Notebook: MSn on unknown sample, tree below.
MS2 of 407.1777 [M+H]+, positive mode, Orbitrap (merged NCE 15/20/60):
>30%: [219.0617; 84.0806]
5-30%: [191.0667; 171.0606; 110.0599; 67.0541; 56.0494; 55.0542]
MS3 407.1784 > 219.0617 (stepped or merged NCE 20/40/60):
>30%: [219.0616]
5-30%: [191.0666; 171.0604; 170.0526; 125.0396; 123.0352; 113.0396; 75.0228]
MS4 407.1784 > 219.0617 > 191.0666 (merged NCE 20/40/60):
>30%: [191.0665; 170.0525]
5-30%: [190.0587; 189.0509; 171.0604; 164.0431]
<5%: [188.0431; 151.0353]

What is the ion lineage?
C21H25F2N2O4+ -(C8H16N2O3)-> C13H9F2O+ -(CO)-> C12H9F2+
Which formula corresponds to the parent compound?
C21H24F2N2O4
SMILES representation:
O=C(NCc1ccc(Oc2ccccc2F)c(F)c1)N1CCC(OCCO)CC1
